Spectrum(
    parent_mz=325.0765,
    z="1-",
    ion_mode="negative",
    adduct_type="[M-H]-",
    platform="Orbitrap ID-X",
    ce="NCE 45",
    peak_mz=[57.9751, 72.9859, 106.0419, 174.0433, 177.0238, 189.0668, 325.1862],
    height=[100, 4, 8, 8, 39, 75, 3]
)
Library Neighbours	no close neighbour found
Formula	C16H14N4O2S
Fragments	177.0238 C7H5N4S-
Smiles	COc1ccc(CC(=O)Nc2nnc(-c3cccnc3)s2)cc1
Name	EiM08-38386
